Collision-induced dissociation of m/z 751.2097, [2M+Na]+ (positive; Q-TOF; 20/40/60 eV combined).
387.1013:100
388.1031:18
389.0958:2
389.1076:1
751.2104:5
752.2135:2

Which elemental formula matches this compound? C18H16N6OS
